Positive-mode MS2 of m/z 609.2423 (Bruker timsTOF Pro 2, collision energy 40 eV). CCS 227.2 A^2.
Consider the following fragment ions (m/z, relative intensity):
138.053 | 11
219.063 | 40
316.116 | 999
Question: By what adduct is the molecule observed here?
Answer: [2M+Na]+
Question: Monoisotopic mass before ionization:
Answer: 293.1263
Question: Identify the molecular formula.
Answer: C15H19NO5
Question: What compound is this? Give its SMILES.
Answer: c1ccc(OC)c(CC(=O)N2CCCC2C(=O)O)c1OC
Question: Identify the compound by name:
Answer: (2R)-1-[2-(2,6-dimethoxyphenyl)acetyl]pyrrolidine-2-carboxylic acid
